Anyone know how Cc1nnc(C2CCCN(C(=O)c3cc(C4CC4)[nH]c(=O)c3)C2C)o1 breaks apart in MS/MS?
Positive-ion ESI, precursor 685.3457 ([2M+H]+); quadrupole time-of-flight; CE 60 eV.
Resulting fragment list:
106.066;2.8[C7H8N+] 134.061;4.1[C8H8NO+] 139.088;13.5[C7H11N2O+] 162.056;34.8[C9H8NO2+] 165.103;40.8[C9H13N2O+] 218.093;4.4 259.144;2.3[C15H19N2O2+] 300.135;6.1[C16H18N3O3+] 301.168;2.4[C16H21N4O2+] 325.167;6.4[C18H21N4O2+] 343.178;100.0[C18H23N4O3+]
